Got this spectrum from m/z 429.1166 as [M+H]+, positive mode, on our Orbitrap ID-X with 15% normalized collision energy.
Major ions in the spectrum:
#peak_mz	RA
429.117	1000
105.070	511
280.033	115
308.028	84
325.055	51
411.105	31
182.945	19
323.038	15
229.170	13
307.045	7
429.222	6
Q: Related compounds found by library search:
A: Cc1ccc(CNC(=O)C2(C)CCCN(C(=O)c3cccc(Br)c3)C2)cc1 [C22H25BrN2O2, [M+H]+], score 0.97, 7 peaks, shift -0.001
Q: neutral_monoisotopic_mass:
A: 428.1099
Q: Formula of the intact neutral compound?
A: C22H25BrN2O2
Q: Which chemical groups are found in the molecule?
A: amide; benzene ring; piperidine; aryl bromide
Q: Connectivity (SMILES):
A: Cc1ccccc1CNC(=O)C1(C)CCCN(C(=O)c2ccccc2Br)C1
